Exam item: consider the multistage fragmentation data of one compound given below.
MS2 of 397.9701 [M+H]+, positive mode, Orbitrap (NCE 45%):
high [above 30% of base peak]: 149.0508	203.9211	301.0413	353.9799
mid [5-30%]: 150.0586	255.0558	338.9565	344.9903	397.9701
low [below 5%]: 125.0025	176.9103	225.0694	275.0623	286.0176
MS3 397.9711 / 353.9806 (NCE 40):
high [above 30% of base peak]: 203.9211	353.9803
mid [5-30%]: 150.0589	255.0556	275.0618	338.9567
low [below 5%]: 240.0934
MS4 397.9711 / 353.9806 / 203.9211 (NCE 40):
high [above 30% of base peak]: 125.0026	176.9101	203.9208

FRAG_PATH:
C15H11BrClFN3O2+, minus CO2 gives C14H11BrClFN3+, minus C8H7FN2 gives C6H4BrClN+
{"formula": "C15H10BrClFN3O2", "smiles": "Cn1cnc2c(F)c(Nc3ccc(Br)cc3Cl)c(C(=O)O)cc21"}
